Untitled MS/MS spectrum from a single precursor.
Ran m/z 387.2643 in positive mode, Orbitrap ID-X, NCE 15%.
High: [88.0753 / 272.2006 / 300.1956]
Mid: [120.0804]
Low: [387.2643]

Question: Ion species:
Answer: [M+H]+
Question: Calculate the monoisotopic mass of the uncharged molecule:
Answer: 386.2569
Question: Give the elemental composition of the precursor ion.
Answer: C23H35N2O3+
Question: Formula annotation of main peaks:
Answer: 300.1956 C19H26NO2+; 272.2006 C18H26NO+; 120.0804 C8H10N+; 88.0753 C4H10NO+
Question: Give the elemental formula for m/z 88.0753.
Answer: C4H10NO+
Question: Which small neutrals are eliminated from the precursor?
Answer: C4H9NO (morpholine) to 300.1956
Question: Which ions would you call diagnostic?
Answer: 120.0804 = phenylalanine immonium
Question: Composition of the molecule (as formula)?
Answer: C23H34N2O3
Question: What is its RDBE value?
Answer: 8
Question: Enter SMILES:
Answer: CC(C)C1CCC(C(=O)NC(Cc2ccccc2)C(=O)N2CCOCC2)CC1
